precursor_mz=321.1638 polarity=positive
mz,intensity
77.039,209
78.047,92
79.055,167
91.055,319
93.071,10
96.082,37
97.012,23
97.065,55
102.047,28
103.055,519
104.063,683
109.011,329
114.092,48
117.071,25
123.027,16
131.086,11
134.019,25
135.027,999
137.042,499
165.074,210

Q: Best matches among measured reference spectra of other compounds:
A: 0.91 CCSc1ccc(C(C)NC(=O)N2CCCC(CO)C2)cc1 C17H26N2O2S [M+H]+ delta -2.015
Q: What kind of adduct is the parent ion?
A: [M+H]+
Q: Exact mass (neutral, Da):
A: 320.1558
Q: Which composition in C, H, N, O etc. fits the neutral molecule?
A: C17H24N2O2S
Q: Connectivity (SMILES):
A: CCSc1ccc(C(C)NC(=O)NC2CC3CCC2O3)cc1
Q: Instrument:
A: Bruker timsTOF Pro 2
Q: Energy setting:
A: 60 eV
Q: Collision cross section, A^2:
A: 179.7
